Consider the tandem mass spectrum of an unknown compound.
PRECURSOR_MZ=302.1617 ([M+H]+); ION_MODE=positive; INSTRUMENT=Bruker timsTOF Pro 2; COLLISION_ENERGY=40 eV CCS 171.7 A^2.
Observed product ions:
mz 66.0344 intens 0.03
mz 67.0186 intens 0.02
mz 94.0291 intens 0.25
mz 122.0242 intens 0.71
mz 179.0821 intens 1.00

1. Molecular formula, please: C15H19N5O2
2. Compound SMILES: CN(CCn1cnnc1)C(=O)c1ccnc(OC2CCC2)c1
